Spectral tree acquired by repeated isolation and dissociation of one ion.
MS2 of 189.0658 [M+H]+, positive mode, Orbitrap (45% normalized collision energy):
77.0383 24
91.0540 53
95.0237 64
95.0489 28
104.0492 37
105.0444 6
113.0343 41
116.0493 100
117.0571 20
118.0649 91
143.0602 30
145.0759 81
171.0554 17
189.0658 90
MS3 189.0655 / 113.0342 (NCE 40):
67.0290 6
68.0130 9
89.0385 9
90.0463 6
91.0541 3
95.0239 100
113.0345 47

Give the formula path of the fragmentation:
C10H9N2O2+, minus C6H4 gives C4H5N2O2+
formula: C10H8N2O2
smiles: n1cc(C(=O)O)n(-c2ccccc2)c1
name: 1-phenyl-1H-imidazole-5-carboxylic acid
